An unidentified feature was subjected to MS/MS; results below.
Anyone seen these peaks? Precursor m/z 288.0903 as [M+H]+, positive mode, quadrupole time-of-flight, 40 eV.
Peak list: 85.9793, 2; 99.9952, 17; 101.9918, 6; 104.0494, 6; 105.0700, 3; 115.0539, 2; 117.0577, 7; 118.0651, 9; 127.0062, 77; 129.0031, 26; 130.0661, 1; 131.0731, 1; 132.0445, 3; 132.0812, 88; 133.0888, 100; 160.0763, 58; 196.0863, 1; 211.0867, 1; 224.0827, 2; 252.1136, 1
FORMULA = C15H14ClN3O
SMILES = Cc1ncc(Cl)c(C(=O)N2CCCc3ccccc32)n1
